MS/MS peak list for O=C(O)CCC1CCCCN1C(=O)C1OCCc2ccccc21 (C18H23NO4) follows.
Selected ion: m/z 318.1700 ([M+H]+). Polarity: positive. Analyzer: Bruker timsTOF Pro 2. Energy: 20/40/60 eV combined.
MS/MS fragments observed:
m/z	I(rel) %
133.0658	100.0
105.0706	18.3
318.1705	7.6
115.0550	5.9
79.0544	5.6
77.0389	5.1
103.0547	5.1
91.0548	4.2
Collision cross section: 169.9
